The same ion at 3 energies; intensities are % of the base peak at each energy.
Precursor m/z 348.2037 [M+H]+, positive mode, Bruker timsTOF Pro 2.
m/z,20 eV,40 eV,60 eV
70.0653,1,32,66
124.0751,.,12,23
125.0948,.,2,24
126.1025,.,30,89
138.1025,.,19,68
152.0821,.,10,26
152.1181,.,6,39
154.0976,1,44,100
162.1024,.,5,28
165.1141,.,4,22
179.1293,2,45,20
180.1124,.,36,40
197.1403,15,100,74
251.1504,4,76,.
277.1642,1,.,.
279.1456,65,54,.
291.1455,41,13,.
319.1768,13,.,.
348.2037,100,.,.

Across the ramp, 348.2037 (C17H26N5O3+) is the base peak at the low end and 154.0976 (C7H12N3O+) at the high end.
Formula	C17H25N5O3
Smiles	CCCc1n[nH]c(C2CN(C(=O)C3CC(=O)N(C4CC4)C3)CCO2)n1
